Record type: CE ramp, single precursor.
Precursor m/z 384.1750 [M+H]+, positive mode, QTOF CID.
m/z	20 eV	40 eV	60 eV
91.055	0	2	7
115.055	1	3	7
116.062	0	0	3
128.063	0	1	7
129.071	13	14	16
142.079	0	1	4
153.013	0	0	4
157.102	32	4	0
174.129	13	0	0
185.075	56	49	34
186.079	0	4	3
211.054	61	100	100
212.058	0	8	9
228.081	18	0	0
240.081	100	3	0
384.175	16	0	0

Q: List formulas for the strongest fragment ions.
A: 185.075 C8H13N2OS+; 174.129 C12H16N+; 157.102 C12H13+; 129.071 C10H9+
Q: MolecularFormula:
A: C21H25N3O2S
Q: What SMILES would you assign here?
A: O=C(Nc1ncc(C2CCOCC2)s1)N1CC2(CCC2)C1c1ccccc1
Q: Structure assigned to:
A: N-[5-(oxan-4-yl)-1,3-thiazol-2-yl]-1-phenyl-2-azaspiro[3.3]heptane-2-carboxamide
